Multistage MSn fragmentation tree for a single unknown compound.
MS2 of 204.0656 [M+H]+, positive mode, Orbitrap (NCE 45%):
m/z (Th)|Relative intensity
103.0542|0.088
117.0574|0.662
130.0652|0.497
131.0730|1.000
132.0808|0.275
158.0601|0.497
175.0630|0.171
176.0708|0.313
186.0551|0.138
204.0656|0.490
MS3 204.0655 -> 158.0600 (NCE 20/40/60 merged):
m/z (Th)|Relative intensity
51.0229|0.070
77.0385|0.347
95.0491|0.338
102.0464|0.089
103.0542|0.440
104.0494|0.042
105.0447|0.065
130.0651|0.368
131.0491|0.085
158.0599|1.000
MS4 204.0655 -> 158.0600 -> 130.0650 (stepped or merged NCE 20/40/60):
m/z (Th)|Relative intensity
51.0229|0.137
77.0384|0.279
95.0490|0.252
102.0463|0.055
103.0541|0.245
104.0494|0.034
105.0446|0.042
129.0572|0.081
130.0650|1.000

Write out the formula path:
C11H10NO3+ -(CH2O2)-> C10H8NO+ -(CO)-> C9H8N+
Question: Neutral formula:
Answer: C11H9NO3
Question: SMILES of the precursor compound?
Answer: Cc1nc(-c2ccco2)ccc1C(=O)O
